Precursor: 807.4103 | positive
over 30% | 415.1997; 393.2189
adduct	[2M+Na]+
neutral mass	392.2100
formula	C24H28N2O3
fragments	415.1997 C24H28N2NaO3+
instrument	Bruker timsTOF Pro 2
collision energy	40 eV
ccs	283.7
